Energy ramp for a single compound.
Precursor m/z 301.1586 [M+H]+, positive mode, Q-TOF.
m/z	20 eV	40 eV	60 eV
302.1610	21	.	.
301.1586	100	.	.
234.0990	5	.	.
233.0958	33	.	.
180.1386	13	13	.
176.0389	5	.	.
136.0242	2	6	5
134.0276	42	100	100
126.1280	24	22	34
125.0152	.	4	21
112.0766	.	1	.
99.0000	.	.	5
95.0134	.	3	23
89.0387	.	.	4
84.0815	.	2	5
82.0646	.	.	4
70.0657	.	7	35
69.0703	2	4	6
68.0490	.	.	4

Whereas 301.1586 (C14H25N2O3S+) is the most intense fragment under gentle conditions, 134.0276 (C4H8NO2S+) prevails under harsh ones.
FORMULA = C14H24N2O3S
SMILES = CC(C1CC1)N(C(=O)CCN1CCCS1(=O)=O)C1CC1
